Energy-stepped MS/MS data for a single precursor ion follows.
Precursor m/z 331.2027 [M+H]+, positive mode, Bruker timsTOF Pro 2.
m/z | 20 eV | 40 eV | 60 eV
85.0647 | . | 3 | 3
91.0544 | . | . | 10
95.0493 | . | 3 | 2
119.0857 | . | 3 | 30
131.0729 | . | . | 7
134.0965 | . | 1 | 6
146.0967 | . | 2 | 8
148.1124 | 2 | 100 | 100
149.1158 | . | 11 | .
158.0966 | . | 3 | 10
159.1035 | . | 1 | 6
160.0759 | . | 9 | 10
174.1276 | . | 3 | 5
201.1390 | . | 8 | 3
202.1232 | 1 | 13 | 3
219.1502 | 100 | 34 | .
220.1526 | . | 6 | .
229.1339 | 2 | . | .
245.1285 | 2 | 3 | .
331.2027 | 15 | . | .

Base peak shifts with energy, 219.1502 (C13H19N2O+) first, then 148.1124 (C10H14N+) at the top of the ramp.
Main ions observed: 219.1502 C13H19N2O+, 202.1232 C13H16NO+, 158.0966 C11H12N+, 148.1124 C10H14N+, 119.0857 C9H11+
What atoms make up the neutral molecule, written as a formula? C19H26N2O3
SMILES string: c1(C)cc(C)cc(C)c1N1CCC(NC(=O)C2(O)CCCC2)C1=O
